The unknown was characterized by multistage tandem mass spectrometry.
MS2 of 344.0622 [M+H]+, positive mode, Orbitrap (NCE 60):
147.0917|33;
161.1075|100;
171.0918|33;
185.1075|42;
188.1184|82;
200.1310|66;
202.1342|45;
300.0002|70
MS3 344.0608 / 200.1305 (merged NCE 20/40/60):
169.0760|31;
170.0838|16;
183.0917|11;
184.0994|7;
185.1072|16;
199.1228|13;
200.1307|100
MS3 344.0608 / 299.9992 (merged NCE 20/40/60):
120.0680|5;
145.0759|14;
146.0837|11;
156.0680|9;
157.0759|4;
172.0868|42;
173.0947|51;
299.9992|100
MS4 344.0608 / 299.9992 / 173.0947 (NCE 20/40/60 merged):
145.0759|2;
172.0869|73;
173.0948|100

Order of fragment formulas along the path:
C13H19IN3+, minus H3IN gives C13H16N2+
C13H19IN3+, minus C3H8 gives C10H11IN3+
What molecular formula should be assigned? C13H18IN3
Structural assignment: CCC(CC)c1cc(C)nc2c(I)c(C)nn12
